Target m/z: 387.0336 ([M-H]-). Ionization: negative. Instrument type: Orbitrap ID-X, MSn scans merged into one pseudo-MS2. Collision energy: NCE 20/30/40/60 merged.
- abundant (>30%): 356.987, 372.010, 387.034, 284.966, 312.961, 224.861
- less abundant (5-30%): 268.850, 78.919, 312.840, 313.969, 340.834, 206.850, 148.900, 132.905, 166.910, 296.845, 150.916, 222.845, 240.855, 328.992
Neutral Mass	388.0423
Formula	C18H17BrN2O3
Fragments	372.010 C17H13BrN2O3-, 356.987 C16H10BrN2O3-, 328.992 C15H10BrN2O2-, 78.919 Br-
Neutral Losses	CH3 (a methyl radical) to 372.010
Diagnostic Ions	78.919 = bromide
Name	SGC-GAK-1
Smiles	COc1cc(Nc2ccnc3ccc(Br)cc23)cc(OC)c1OC
